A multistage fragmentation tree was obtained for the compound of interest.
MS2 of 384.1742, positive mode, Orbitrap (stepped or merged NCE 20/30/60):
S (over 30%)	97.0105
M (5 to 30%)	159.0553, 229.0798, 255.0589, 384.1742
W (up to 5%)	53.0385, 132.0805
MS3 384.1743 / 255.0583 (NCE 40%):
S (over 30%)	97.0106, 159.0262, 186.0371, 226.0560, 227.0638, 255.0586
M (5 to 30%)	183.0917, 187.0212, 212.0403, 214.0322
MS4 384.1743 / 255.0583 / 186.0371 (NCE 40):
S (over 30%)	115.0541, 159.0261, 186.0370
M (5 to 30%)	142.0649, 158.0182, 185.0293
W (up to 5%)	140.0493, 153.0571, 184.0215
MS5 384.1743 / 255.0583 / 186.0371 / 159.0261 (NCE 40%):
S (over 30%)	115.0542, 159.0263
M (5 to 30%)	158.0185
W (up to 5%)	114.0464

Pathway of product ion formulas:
C21H26N3O2S+, minus C7H15NO gives C14H11N2OS+
adduct	[M+H]+
formula	C21H25N3O2S
smiles	Cc1nc2cc(C(=O)NC(C)C3CCCCO3)ccc2n1Cc1ccsc1
